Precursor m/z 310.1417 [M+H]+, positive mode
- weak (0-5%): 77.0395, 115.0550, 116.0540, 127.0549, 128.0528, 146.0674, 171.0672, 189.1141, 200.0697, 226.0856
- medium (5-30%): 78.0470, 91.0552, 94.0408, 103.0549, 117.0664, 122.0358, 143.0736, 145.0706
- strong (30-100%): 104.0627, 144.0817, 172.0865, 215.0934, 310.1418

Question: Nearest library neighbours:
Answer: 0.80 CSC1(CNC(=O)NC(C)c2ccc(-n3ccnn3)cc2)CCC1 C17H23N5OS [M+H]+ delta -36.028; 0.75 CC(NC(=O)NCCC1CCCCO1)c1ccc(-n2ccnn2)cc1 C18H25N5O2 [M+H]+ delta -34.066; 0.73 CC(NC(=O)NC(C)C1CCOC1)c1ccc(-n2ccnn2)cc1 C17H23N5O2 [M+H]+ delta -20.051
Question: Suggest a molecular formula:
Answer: C15H15N7O
Question: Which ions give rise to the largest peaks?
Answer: 215.0934 C11H11N4O+, 172.0865 C10H10N3+, 104.0627 C8H8+, 103.0549 C8H7+, 94.0408 C4H4N3+
Question: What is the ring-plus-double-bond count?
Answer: 12
Question: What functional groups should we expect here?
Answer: amide; benzene ring
Question: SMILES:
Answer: CC(NC(=O)c1nccnc1N)c1ccc(-n2ccnn2)cc1
Question: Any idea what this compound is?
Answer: 3-amino-N-{1-[4-(1H-1,2,3-triazol-1-yl)phenyl]ethyl}pyrazine-2-carboxamide
Question: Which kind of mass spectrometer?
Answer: Bruker timsTOF Pro 2
Question: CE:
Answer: 20/40/60 eV combined
Question: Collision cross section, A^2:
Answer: 184.3
